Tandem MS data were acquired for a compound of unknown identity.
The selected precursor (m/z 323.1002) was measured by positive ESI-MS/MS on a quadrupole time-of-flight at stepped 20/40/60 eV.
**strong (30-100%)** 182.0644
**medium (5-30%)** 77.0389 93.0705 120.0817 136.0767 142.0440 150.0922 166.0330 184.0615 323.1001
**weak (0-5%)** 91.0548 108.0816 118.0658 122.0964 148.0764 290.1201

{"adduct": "[M+H]+", "formula": "C14H18N4OS2", "groups": "methoxy; aniline nitrogen; thioether; pyridine", "smiles": "COc1c(C)cnc(CSc2nnc(NC3CC3)s2)c1C"}
